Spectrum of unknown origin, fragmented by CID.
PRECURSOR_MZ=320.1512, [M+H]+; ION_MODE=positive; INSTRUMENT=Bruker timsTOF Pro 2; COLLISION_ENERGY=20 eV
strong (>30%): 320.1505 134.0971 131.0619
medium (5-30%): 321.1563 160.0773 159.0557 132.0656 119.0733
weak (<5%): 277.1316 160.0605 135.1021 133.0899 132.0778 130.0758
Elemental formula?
C18H17N5O
Q: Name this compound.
1-(7-methyl-2,3-dihydro-1H-indol-1-yl)-2-[4-(1H-1,2,3,4-tetrazol-1-yl)phenyl]ethan-1-one
What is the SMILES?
n1nncn1-c1ccc(CC(=O)N2CCc3cccc(C)c32)cc1
